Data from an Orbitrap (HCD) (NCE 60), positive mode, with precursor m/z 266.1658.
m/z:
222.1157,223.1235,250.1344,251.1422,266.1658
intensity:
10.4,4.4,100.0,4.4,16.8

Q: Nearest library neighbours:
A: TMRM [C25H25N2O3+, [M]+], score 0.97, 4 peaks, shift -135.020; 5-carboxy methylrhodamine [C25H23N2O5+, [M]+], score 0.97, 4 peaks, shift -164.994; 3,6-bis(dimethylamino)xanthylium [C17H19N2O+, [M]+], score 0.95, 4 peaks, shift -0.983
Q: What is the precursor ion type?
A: [M+H]+
Q: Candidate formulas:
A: C14H20FN3O (-1.9 ppm), C17H19N3 (+2.4 ppm), C7H17F2N9 (+3.9 ppm), C16H24ClN (-4.5 ppm); 5 CHNOPSFCl formulas within 5 ppm
Q: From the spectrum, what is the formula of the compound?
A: C17H19N3
Q: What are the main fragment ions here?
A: 251.1422 C16H17N3+; 250.1344 C16H16N3+; 223.1235 C15H15N2+; 222.1157 C15H14N2+
Q: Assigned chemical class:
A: Quinolines and derivatives / Benzoquinolines
Q: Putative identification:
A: Acridine orange
Q: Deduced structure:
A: CN(C)c1ccc2cc3ccc(N(C)C)cc3nc2c1
